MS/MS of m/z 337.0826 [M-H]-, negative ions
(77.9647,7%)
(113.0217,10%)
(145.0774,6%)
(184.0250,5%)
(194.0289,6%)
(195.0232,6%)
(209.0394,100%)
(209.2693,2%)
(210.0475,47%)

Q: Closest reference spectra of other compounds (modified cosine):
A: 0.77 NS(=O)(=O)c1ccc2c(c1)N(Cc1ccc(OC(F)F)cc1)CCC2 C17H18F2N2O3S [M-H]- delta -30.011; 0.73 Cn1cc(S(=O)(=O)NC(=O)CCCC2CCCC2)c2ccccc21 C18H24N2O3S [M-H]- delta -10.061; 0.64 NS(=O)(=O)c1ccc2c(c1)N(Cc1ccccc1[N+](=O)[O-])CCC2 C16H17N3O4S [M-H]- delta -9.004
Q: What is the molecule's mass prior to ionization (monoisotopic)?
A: 338.0901
Q: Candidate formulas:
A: C16H16F2N2O2S (-0.5 ppm), C8H20F2N4O4S2 (+1.4 ppm), C13H15ClF4N4 (-6.7 ppm), C16H19FN2OS2 (-7.1 ppm); 98 CHNOPSFCl formulas within 10 ppm
Q: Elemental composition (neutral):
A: C16H16F2N2O2S
Q: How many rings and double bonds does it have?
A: 9
Q: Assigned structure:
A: NS(=O)(=O)c1ccc2c(c1)N(Cc1cc(F)cc(F)c1)CCC2
Q: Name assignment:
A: 1-[(3,5-difluorophenyl)methyl]-1,2,3,4-tetrahydroquinoline-7-sulfonamide
Q: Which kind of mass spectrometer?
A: Bruker timsTOF Pro 2
Q: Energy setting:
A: 40 eV
Q: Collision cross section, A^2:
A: 187.2
